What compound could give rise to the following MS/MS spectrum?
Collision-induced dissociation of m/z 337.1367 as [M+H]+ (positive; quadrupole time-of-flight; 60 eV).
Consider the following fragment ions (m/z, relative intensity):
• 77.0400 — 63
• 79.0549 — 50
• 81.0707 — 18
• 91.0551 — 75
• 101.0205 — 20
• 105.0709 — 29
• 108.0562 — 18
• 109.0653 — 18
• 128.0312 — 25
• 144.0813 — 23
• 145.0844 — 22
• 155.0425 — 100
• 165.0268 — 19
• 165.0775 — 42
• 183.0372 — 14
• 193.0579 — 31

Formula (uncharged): C17H18F2N2O3. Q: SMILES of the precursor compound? O=C1CN(C(=O)C2CC2C2CCOCC2)c2cc(F)c(F)cc2N1. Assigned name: rac-6,7-difluoro-4-[(1R,2S)-2-(oxan-4-yl)cyclopropanecarbonyl]-1,2,3,4-tetrahydroquinoxalin-2-one.
